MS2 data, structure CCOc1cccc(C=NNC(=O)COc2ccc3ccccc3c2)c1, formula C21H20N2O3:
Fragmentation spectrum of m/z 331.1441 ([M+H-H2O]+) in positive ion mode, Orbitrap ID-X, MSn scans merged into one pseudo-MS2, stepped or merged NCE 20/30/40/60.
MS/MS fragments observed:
strong (>30%): 53.0385 122.0597 [C7H8NO+] 180.0806 208.0755 303.1490 [C20H19N2O+] 331.1442 [C21H19N2O2+]
medium (5-30%): 77.0384 [C6H5+] 165.0698
